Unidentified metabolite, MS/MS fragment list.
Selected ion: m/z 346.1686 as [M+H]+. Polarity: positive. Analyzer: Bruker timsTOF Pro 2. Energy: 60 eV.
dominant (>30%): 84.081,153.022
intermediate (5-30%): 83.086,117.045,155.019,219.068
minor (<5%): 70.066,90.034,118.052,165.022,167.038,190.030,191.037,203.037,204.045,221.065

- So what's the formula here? C19H24ClN3O
- Which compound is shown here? 5-chloro-2-(1-cyclohexanecarbonylpiperidin-2-yl)-1H-1,3-benzodiazole
- SMILES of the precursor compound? O=C(C1CCCCC1)N1CCCCC1c1nc2cc(Cl)ccc2[nH]1
